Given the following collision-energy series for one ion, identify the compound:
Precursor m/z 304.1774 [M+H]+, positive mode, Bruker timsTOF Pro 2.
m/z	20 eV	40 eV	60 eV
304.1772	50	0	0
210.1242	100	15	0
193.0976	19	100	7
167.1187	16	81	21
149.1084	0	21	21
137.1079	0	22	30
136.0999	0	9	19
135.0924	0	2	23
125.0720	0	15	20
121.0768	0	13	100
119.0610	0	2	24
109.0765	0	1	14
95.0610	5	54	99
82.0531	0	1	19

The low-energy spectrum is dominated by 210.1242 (C10H16N3O2+), the high-energy spectrum by 121.0768 (C7H9N2+).
Q: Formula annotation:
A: C15H21N5O2
Q: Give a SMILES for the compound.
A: [nH]1cc(C(C)NC(=O)C2CCOC2c2nccn2CC)cn1
